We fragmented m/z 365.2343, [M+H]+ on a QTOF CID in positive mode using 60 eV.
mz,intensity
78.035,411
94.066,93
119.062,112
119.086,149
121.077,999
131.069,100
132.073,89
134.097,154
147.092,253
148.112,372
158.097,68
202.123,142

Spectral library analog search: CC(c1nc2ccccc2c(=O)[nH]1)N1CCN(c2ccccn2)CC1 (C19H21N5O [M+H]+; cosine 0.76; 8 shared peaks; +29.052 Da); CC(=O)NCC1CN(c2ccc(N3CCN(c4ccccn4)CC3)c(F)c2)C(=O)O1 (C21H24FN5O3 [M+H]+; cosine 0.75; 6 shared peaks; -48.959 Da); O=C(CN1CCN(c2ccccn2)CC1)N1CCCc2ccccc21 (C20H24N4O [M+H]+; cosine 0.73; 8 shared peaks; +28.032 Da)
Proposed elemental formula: C22H28N4O
Product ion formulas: 148.112 C10H14N+, 147.092 C9H11N2+, 134.097 C9H12N+, 121.077 C7H9N2+, 78.035 C5H4N+
Library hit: 3-[4-(pyridin-2-yl)piperazin-1-yl]-1-(2,4,6-trimethylphenyl)pyrrolidin-2-one
Resolved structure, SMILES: Cc1cc(C)c(N2CCC(N3CCN(c4ccccn4)CC3)C2=O)c(C)c1
